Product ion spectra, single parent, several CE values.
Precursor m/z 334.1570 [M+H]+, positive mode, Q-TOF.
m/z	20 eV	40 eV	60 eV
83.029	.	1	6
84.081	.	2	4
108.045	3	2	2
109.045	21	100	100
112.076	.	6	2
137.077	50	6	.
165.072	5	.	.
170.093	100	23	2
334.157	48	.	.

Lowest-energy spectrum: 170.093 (C7H12N3O2+) on top. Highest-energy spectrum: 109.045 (C7H6F+) on top.
1. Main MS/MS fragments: 170.093 C7H12N3O2+; 137.077 C9H10F+; 109.045 C7H6F+
2. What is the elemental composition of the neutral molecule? C17H20FN3O3
3. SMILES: CC(Cc1ccccc1F)C(=O)N1CCC(c2n[nH]c(=O)o2)CC1
4. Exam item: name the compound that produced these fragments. 5-{1-[3-(2-fluorophenyl)-2-methylpropanoyl]piperidin-4-yl}-2,3-dihydro-1,3,4-oxadiazol-2-one
